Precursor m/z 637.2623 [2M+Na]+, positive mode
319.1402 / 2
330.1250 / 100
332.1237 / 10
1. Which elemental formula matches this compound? C15H21N3O2S
2. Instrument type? Bruker timsTOF Pro 2
3. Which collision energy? 20/40/60 eV combined
4. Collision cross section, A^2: 231.0
